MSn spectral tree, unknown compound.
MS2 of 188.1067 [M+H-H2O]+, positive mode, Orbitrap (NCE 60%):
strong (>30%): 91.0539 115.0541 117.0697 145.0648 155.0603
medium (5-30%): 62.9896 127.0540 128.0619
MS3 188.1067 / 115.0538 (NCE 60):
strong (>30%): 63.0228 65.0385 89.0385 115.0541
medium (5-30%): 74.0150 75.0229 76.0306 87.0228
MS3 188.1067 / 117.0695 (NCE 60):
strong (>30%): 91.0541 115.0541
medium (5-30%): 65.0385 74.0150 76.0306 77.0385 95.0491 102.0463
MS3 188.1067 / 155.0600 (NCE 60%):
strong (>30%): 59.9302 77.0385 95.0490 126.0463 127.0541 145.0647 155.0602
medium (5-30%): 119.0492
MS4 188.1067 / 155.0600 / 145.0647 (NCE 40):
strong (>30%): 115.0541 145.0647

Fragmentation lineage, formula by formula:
C12H14NO+, minus C3H7NO gives C9H7+
C12H14NO+, minus C3H5NO gives C9H9+
{"formula": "C12H15NO2", "smiles": "CN1CC(C(=O)O)C(c2ccccc2)C1"}
